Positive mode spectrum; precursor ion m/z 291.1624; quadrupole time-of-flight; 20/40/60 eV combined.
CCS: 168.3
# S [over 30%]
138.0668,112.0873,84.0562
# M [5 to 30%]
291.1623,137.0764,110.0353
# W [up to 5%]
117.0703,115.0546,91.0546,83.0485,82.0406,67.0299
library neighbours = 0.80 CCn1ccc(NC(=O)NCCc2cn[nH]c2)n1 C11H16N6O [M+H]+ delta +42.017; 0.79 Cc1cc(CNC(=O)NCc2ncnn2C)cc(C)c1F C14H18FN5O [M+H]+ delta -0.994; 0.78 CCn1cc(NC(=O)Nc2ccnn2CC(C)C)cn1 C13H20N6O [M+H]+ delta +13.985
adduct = [M+H]+
neutral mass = 290.1543
formula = C15H19FN4O
fragments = 138.0668 C6H8N3O+; 137.0764 C9H10F+; 112.0873 C5H10N3+; 110.0353 C4H4N3O+; 84.0562 C3H6N3+
diagnostic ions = 91.0546 = benzyl/tropylium
name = 3-(1-ethyl-1H-pyrazol-5-yl)-1-[(1R)-1-(3-fluoro-4-methylphenyl)ethyl]urea
smiles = N(C(=O)Nc1ccnn1CC)C(C)c1ccc(C)c(F)c1
